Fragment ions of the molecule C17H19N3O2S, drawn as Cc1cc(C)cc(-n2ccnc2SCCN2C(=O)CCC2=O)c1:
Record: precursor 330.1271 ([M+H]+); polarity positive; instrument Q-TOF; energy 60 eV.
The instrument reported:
70.065   12 "C4H8N+"
71.990   9 "C2H2NS+"
98.061   75 "C5H8NO+"
99.002   14 "C3H3N2S+"
105.071   8 "C8H9+"
126.055   100 "C6H8NO2+"
130.065   12
131.073   21
144.081   5
146.096   4
203.064   28 "C11H11N2S+"
205.080   10 "C11H13N2S+"
